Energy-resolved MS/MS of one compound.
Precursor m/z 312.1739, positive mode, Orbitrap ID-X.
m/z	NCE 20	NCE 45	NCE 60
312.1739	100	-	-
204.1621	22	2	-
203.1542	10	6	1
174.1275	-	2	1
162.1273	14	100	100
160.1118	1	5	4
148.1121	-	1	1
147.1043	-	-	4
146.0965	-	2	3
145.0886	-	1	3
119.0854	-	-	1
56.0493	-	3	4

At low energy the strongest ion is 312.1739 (C15H26N3O2S+), but at high energy 162.1273 (C11H16N+) outgrows it.
Question: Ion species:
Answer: [M+H]+
Question: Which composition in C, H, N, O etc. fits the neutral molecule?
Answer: C15H25N3O2S
Question: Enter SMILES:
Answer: Cc1cc(C)c(N2CCN(S(=O)(=O)N(C)C)CC2)c(C)c1
Question: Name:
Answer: 4-mesityl-N,N-dimethyl-1-piperazinesulfonamide
